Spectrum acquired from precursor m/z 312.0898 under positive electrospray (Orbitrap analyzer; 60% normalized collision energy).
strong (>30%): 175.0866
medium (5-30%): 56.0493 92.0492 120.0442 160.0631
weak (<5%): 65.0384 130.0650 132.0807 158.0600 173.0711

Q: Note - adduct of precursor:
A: [M+H]+
Q: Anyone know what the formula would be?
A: C17H14ClN3O
Q: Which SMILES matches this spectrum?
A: CCc1nc2ccccc2c(=O)n1N=Cc1ccc(Cl)cc1
